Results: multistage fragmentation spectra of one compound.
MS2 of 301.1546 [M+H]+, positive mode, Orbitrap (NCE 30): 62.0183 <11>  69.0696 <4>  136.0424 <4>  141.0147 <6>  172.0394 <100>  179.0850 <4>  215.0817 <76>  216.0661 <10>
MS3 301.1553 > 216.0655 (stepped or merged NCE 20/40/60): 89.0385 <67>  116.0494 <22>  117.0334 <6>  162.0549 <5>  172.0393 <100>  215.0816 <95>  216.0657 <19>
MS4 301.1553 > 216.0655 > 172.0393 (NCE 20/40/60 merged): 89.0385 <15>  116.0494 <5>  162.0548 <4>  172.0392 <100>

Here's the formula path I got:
C17H21N2O3+ -(C5H11N)-> C12H10NO3+ -(C2H4O)-> C10H6NO2+
FORMULA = C17H20N2O3
SMILES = CCC1(C)COCCN1C(=O)c1ccc(-c2cnco2)cc1
